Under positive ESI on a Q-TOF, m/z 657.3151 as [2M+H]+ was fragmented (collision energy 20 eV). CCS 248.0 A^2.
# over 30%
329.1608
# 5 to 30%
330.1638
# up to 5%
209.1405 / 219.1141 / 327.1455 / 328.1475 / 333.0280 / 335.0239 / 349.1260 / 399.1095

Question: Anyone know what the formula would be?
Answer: C17H20N4O3
Question: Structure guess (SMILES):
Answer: O=C(c1ccc(O)cc1)N1CCN(Cc2nc(C3CC3)no2)CC1
